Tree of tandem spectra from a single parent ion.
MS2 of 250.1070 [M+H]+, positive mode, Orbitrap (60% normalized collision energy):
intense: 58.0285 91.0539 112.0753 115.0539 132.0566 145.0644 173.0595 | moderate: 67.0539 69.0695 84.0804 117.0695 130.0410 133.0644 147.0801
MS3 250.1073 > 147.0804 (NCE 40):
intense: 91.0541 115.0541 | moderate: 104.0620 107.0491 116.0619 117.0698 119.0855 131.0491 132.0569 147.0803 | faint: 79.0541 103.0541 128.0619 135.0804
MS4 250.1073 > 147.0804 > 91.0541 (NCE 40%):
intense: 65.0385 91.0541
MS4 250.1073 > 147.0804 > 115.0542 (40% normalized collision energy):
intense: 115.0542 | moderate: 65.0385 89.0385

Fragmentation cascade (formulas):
C13H16NO4+ -(C3H5NO3)-> C10H11O+ -(C3H4O)-> C7H7+
C13H16NO4+ -(C3H5NO3)-> C10H11O+ -(CH4O)-> C9H7+
1. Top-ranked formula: C13H15NO4
2. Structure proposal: COc1cccc(C2C(C(=O)O)CC(=O)N2C)c1
3. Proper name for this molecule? 2-(3-methoxyphenyl)-1-methyl-5-oxopyrrolidine-3-carboxylic acid
